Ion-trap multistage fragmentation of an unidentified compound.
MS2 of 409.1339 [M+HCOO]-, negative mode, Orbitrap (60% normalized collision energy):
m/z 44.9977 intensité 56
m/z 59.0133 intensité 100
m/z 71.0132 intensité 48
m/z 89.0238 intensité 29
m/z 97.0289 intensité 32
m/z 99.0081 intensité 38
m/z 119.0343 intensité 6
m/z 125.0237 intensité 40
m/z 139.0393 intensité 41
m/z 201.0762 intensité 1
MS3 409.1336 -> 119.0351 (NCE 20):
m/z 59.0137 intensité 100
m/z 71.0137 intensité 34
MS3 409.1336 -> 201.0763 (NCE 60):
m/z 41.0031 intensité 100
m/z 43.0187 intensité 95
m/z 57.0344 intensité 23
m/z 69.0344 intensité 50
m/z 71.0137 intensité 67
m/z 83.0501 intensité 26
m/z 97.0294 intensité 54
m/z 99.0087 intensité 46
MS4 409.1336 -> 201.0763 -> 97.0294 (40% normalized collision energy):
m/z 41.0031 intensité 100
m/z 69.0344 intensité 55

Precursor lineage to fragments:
C16H25O12- -(C12H18O8)-> C4H7O4-
C16H25O12- -(C7H12O7)-> C9H13O5- -(C4H8O3)-> C5H5O2-
formula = C15H24O10
np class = Terpenoids > Monoterpenoids > Iridoids monoterpenoids
smiles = CC1(O)CC(O)C2(O)C=COC(OC3OC(CO)C(O)C(O)C3O)C12
name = Harpagide
reported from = Scrophularia ningpoensis, Harpagophytum procumbens, Ajuga reptans, Ajuga decumbens and others
